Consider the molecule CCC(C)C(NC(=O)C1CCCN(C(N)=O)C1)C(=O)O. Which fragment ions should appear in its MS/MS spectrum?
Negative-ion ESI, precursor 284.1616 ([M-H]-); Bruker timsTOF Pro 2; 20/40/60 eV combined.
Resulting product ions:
| m/z | rel. int. |
|---|---|
| 128.109 | 75 |
| 130.088 | 132 |
| 168.138 | 20 |
| 197.166 | 93 |
| 241.155 | 999 |
| 284.162 | 99 |
Collision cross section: 174.0
